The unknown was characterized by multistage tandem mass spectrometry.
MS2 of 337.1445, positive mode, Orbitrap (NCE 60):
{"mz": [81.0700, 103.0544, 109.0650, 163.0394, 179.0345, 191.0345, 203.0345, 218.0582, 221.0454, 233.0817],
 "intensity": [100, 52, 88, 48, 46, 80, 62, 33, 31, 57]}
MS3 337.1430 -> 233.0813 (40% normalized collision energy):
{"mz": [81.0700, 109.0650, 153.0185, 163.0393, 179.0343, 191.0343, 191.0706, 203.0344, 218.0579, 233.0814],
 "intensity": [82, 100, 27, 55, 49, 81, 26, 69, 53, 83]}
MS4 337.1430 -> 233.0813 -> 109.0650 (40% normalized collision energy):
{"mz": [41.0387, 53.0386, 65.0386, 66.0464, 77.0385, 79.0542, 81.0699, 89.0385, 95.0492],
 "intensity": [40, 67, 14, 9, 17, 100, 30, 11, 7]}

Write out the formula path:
C21H21O4+ -(C8H8)-> C13H13O4+ -(C6H4O3)-> C7H9O+
Question: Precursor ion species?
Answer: [M+H]+
Question: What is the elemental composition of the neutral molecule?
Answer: C21H20O4
Question: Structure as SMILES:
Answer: COc1cc2c(c3c1C(=O)CC(c1ccccc1)O3)C1C(O2)C1(C)C
